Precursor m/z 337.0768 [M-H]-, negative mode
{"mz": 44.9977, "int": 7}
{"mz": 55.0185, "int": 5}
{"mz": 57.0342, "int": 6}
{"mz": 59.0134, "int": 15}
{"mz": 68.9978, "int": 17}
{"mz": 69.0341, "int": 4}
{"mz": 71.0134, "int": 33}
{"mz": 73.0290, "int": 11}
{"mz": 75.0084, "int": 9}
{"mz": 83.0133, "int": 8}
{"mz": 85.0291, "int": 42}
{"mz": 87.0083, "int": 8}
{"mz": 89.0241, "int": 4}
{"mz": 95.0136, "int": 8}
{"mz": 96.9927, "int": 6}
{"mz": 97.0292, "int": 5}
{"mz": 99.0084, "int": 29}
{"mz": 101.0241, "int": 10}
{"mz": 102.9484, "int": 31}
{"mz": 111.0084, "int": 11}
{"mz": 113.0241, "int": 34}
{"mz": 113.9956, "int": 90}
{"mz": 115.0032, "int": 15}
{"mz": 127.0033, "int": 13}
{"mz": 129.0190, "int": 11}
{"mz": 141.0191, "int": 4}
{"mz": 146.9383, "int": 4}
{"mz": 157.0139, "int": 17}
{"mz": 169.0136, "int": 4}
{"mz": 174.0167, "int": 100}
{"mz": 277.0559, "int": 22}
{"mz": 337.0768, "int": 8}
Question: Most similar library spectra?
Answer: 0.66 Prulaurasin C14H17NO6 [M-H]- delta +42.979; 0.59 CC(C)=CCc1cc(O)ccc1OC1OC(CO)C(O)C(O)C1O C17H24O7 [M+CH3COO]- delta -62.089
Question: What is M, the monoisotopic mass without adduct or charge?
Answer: 338.0849
Question: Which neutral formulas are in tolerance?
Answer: C12H18O11 (-2.5 ppm), C9H18N6O4S2 (+2.9 ppm), C14H12F6N2O (-3.9 ppm), C11H17Cl2FN6O (+4.7 ppm); 49 CHNOPSFCl formulas within 5 ppm
Question: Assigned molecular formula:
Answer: C12H18O11
Question: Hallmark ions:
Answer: 113.0241 = hexuronic-acid or hexose ring fragment, 59.0134 = acetate or sugar cross-ring ion
Question: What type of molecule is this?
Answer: Fatty Acyls / Fatty acyl glycosides
Question: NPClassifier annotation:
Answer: Carbohydrates / Saccharides / Monosaccharides
Question: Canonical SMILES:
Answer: C1(O)C(O)C(CO)OC(OC2=C(O)C(C(O)CO)OC2=O)C1O
Question: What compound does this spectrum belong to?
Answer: ascorbyl glucoside
Question: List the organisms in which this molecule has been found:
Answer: Lycium barbarum
Question: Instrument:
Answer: Orbitrap ID-X
Question: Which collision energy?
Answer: NCE 45
